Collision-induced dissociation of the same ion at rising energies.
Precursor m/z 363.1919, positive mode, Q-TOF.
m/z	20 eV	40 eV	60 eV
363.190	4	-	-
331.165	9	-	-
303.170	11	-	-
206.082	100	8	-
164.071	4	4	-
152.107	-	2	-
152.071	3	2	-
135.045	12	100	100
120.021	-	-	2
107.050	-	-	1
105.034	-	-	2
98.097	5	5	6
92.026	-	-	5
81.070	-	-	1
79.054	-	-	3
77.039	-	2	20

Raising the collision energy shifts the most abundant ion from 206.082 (C11H12NO3+) to 135.045 (C8H7O2+).
Adduct: [M+H]+
Fragments: 303.170 C17H23N2O3+; 206.082 C11H12NO3+; 135.045 C8H7O2+; 77.039 C6H5+
Formula: C19H26N2O5
Smiles: COC(=O)C1(NC(=O)CCNC(=O)c2ccccc2OC)CCCCC1
Name: methyl 1-{3-[(2-methoxyphenyl)formamido]propanamido}cyclohexane-1-carboxylate
